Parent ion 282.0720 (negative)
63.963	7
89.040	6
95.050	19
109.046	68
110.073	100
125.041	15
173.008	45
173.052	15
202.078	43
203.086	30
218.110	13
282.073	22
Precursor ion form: [M-H]-. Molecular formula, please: C12H14FN3O2S. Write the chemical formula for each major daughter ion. 173.008 C7H6FO2S-; 110.073 C5H8N3-; 109.046 C7H6F-; 89.040 C7H5-; 63.963 O2S-. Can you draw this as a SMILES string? Cc1cc(NS(=O)(=O)c2ccc(C)c(F)c2)n(C)n1. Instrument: Bruker timsTOF Pro 2. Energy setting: 40 eV. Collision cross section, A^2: 163.1.
